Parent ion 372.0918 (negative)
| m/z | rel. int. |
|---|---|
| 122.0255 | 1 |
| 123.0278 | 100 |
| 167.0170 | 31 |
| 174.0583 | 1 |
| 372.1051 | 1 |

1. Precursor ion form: [M-H]-
2. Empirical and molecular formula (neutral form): C19H19NO5S
3. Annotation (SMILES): CC(OC(=O)c1cc2c(s1)CCC2)C(=O)Nc1ccc2c(c1)OCCO2
4. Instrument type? Bruker timsTOF Pro 2
5. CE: stepped 20/40/60 eV
6. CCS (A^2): 200.5
